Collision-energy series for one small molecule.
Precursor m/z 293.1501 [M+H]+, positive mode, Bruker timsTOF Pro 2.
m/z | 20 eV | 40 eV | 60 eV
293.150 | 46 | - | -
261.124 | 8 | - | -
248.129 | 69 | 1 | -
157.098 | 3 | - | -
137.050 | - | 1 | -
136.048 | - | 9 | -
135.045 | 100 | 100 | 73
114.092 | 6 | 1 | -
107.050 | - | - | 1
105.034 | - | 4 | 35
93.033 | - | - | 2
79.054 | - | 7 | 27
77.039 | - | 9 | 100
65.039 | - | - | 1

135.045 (C8H7O2+) dominates at low energy and 77.039 (C6H5+) at high energy.
1. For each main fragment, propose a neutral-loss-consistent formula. 248.129 C14H18NO3+, 135.045 C8H7O2+, 105.034 C7H5O+, 79.054 C6H7+, 77.039 C6H5+
2. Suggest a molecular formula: C15H20N2O4
3. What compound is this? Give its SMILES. COCC1(C(N)=O)CCCN1Cc1cccc2c1OCO2
